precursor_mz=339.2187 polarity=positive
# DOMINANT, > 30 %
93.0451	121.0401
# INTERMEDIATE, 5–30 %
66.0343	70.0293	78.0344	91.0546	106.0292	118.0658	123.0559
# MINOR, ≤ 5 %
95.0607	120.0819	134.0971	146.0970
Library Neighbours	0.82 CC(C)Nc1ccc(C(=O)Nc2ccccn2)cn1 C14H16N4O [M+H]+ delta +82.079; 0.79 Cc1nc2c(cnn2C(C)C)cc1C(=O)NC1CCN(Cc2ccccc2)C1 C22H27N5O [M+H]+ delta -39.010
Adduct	[M+H]+
Neutral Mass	338.2107
Formula	C20H26N4O
Precursor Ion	C20H27N4O+
Groups	amide, aniline nitrogen, benzene ring, pyridine, piperazine
Smiles	c1cc(C)cc(N2CCN(C(=O)c3ccc(NC(C)C)nc3)CC2)c1
Name	5-[4-(3-methylphenyl)piperazine-1-carbonyl]-N-(propan-2-yl)pyridin-2-amine
Instrument	Bruker timsTOF Pro 2
Collision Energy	60 eV
Ccs	197.1
